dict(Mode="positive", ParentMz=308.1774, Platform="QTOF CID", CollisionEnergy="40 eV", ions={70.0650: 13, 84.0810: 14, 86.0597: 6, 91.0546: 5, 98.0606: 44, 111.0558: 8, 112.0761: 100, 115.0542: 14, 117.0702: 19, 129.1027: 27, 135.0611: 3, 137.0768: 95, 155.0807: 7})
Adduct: [M+H]+. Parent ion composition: C16H23FN3O2+. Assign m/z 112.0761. C6H10NO+. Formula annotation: C16H22FN3O2. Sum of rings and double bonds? 7. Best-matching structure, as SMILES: Cc1cc(F)ccc1CCNC(=O)NC1CCC(=O)N(C)C1.
